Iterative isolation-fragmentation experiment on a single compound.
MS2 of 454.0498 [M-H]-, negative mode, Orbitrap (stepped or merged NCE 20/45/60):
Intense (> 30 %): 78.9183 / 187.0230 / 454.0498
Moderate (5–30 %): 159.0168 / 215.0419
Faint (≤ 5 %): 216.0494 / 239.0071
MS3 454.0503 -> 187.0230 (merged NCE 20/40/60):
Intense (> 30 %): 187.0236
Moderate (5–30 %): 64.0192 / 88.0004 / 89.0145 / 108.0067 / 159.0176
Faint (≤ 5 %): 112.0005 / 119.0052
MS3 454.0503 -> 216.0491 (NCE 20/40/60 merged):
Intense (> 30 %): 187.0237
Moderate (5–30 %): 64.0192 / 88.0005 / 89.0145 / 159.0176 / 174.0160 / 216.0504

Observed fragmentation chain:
C18H16BrF3N5O- -(C12H14BrNO)-> C6H2F3N4-
C18H16BrF3N5O- -(C11H11BrO)-> C7H5F3N5-
formula: C18H17BrF3N5O
smiles: FC(F)(F)c1nnc2ccc(NCC3(c4cccc(Br)c4)CCOCC3)nn12
